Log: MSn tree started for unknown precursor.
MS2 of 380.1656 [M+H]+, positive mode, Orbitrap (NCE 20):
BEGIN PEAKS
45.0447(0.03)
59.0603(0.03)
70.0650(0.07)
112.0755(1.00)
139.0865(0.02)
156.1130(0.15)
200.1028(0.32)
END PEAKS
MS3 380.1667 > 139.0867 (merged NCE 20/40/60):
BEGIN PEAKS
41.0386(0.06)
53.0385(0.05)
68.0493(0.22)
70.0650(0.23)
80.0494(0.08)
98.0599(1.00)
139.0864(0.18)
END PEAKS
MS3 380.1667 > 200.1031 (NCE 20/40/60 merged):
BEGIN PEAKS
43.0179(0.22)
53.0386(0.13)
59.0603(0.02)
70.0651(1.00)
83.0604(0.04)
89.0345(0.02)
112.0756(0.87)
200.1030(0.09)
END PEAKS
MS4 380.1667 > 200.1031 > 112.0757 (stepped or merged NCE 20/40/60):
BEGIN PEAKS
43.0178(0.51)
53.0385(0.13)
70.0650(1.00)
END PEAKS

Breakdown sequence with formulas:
C14H26N3O9+ -(C7H15NO8)-> C7H11N2O+
C14H26N3O9+ -(C6H12O6)-> C8H14N3O3+ -(C2H4N2O2)-> C6H10NO+
FORMULA: C14H25N3O9
CLASS: Carbohydrates and carbohydrate conjugates
SMILES: CC1OC(OC2C(O)C(O)C(O)C(O)C2O)C(N)CC1N=C(N)C(=O)O
NAME: Kasuminl
